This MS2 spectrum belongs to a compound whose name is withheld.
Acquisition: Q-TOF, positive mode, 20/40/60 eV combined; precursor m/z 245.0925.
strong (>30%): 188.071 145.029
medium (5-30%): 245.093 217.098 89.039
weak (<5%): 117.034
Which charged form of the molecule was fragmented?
[M+H]+
Which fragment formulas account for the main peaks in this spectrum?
188.071 C11H10NO2+, 145.029 C9H5O2+, 89.039 C7H5+
Which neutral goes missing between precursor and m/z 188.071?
C2H3NO
Formula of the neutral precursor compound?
C13H12N2O3
Molecular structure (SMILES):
O=C1CN(C(=O)c2coc3ccccc23)CCN1
